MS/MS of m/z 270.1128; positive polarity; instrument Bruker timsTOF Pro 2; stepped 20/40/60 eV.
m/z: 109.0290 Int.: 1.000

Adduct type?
[M+H-CH3OH]+
Mass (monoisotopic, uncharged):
301.1314
Which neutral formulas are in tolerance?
C9H21ClFN5O3 (+0.1 ppm), C17H19NO4 (+1.1 ppm), C12H22F3NO2S (-2.0 ppm), C11H25Cl2N3O2 (-2.1 ppm), C14H20FNO5 (-2.7 ppm); 31 CHNOPSFCl formulas within 10 ppm
Elemental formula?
C17H19NO4
Note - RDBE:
9
Structural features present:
ester; amide; methoxy; benzene ring; furan
Annotated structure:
COC(=O)CCN(C(=O)c1ccoc1C)c1ccccc1C
